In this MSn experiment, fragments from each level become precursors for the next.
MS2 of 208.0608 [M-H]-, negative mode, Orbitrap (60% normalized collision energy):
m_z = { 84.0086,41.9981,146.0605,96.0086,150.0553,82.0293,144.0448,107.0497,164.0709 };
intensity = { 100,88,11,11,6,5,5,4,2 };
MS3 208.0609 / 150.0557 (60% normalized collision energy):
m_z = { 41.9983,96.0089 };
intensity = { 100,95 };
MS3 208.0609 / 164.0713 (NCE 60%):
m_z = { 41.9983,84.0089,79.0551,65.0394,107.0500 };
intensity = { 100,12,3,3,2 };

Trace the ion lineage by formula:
C10H10NO4-, minus C2H2O2 gives C8H8NO2-
C10H10NO4-, minus CO2 gives C9H10NO2-
Identify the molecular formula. C10H11NO4. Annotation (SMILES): O=C(O)CN1C(=O)C2CC=CCC2C1=O.
